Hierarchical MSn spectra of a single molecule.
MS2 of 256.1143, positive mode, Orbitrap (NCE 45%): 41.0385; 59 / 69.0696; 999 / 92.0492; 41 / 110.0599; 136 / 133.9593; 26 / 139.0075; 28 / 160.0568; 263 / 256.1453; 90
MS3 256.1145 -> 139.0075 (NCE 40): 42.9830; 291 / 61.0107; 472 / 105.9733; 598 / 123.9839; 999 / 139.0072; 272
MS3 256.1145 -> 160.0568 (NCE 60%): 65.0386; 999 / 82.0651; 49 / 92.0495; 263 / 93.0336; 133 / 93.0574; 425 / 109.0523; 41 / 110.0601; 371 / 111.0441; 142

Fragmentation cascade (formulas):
C13H16F2NO2+ -(C6H8O)-> C7H8F2NO+
Adduct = [M+H]+
Formula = C13H15F2NO2
Smiles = O=C(Nc1ccc(OC(F)F)cc1)C1CCCC1
